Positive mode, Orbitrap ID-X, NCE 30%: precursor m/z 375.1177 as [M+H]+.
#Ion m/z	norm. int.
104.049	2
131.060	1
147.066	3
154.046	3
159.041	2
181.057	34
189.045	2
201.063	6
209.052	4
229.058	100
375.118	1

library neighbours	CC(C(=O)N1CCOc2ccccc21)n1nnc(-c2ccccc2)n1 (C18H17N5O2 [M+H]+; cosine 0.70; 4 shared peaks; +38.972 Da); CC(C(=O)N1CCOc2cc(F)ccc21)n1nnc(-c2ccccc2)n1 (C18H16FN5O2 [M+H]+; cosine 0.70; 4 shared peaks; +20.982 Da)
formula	C17H13F3N6O
fragments	229.058 C10H8F3N2O+, 209.052 C10H7F2N2O+, 201.063 C9H8F3N2+, 181.057 C9H7F2N2+, 154.046 C8H6F2N+
class	Organoheterocyclic compounds > Azoles > Tetrazoles
smiles	O=C(Cn1nnc(-c2ccccc2)n1)NN=Cc1ccccc1C(F)(F)F
